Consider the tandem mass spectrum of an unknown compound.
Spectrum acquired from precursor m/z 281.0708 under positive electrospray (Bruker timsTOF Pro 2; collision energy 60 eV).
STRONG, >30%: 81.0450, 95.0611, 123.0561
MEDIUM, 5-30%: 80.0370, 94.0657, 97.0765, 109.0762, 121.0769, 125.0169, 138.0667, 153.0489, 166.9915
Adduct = [M+H]+
Neutral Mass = 280.0630
Precursor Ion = C11H13N4O3S+
Fragments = 138.0667 C6H8N3O+, 123.0561 C6H7N2O+, 97.0765 C5H9N2+, 95.0611 C5H7N2+, 81.0450 C4H5N2+
Formula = C11H12N4O3S
Rdbe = 8
Groups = carboxylic acid, amide, pyrazole, thiazole
Name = 2-{[(1,3-dimethyl-1H-pyrazol-5-yl)formamido]methyl}-1,3-thiazole-4-carboxylic acid
Smiles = Cc1cc(C(=O)NCc2nc(C(=O)O)cs2)n(C)n1
